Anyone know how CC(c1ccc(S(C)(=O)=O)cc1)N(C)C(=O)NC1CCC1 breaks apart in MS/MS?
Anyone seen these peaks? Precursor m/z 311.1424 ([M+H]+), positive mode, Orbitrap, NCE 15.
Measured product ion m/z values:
72.0807	9
129.1023	55
183.0477	33
214.0900	10
311.1431	100
